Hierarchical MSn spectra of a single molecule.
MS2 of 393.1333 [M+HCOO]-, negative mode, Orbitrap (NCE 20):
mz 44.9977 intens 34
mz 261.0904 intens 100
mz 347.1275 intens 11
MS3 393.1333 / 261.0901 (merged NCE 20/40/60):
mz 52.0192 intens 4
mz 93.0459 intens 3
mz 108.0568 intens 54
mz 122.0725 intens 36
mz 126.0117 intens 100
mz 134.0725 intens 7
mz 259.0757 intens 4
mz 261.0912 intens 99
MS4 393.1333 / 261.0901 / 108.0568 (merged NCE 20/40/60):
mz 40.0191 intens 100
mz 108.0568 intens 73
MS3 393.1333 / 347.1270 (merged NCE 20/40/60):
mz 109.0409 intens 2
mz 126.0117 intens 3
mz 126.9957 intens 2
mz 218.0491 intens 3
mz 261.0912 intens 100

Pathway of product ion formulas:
C18H22ClN4O4-, minus CH2O2 gives C17H20ClN4O2-
Candidate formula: C17H21ClN4O2. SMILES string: Cc1ccc(NCCNC(=O)C(C)(C)Oc2ccc(Cl)cc2)nn1.
